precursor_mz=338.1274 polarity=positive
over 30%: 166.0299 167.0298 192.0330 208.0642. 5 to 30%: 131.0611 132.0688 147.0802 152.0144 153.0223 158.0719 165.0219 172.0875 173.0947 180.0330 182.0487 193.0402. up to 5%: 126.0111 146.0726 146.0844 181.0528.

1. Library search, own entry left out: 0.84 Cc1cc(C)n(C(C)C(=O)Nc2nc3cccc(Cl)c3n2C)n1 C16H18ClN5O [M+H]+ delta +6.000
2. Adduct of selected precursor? [M+H]+
3. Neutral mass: 337.1193
4. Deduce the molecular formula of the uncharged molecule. C16H20ClN3O3
5. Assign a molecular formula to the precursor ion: C16H21ClN3O3+
6. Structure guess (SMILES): CC(OCC1CCCO1)C(=O)Nc1nc2cc(Cl)ccc2n1C
7. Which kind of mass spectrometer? Bruker timsTOF Pro 2
8. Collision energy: 60 eV
9. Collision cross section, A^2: 177.5
